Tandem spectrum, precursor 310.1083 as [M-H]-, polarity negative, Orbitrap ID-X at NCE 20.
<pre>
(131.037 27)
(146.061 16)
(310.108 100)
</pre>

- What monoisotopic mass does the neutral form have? 311.1158
- Formula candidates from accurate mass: C18H17NO4 (-0.6 ppm), C9H19FN5O4P (-0.9 ppm), C6H17F4N7OS (+1.4 ppm), C13H18ClN5O2 (+2.2 ppm), C11H17N7O2S (-2.8 ppm); 24 CHNOPSFCl formulas within 5 ppm
- Give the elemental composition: C18H17NO4
- Which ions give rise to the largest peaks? 146.061 C9H8NO-; 131.037 C8H5NO-
- Identify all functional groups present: phenol; methoxy; benzene ring
- Annotation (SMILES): CCOc1ccc(-c2oncc2-c2ccc(OC)cc2)c(O)c1
